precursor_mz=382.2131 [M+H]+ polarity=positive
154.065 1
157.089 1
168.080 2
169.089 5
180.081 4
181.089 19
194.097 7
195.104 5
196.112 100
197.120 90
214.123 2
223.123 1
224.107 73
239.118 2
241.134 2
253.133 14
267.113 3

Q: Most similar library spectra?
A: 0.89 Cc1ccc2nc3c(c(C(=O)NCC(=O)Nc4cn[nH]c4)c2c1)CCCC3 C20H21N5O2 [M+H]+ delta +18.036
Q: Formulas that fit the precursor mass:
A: C22H27N3O3 (+1.5 ppm), C19H34ClF2NS (-2.7 ppm), C17H33FNO5P (-5.8 ppm), C12H28ClF4N7 (+7.2 ppm), C27H27NO (-9.0 ppm); 51 CHNOPSFCl formulas within 10 ppm
Q: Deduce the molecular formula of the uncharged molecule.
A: C22H27N3O3
Q: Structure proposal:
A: Cc1ccc2nc3c(c(C(=O)NCC4(C(N)=O)CCOCC4)c2c1)CCCC3
Q: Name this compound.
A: N-[(4-carbamoyloxan-4-yl)methyl]-7-methyl-1,2,3,4-tetrahydroacridine-9-carboxamide
Q: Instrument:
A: Bruker timsTOF Pro 2
Q: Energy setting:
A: 60 eV
Q: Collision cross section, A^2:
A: 196.0
